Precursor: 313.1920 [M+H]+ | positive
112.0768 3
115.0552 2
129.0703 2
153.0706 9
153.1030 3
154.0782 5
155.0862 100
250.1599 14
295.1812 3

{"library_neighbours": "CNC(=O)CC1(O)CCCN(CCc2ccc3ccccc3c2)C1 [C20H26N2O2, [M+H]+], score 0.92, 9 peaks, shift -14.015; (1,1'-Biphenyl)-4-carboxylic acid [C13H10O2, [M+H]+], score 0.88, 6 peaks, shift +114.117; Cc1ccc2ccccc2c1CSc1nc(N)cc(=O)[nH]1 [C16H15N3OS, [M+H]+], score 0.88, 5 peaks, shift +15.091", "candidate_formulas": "C17H29O3P (-2.3 ppm), C19H24N2O2 (+3.0 ppm), C11H29ClN6S (-5.0 ppm), C12H29FN4S2 (+9.5 ppm); 26 CHNOPSFCl formulas within 10 ppm", "formula": "C19H24N2O2", "name": "2-{3-hydroxy-1-[2-(naphthalen-2-yl)ethyl]piperidin-3-yl}acetamide", "smiles": "NC(=O)CC1(O)CCCN(CCc2ccc3ccccc3c2)C1", "instrument": "Bruker timsTOF Pro 2", "collision_energy": "40 eV", "ccs": "172.6"}
